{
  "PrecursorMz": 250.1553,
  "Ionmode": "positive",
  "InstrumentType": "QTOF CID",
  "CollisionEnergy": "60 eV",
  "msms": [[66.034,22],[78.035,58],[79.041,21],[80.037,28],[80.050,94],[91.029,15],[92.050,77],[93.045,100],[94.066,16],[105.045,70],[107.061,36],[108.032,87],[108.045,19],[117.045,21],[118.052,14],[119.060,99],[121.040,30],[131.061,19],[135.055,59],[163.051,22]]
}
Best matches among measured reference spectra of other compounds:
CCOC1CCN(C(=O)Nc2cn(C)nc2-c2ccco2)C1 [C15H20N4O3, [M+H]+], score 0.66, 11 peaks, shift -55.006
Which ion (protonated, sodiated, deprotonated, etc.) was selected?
[M+H]+
Which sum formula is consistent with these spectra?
C13H19N3O2
Predicted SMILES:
COc1ncc(NC(C)CC2CC2)cc1C(N)=O
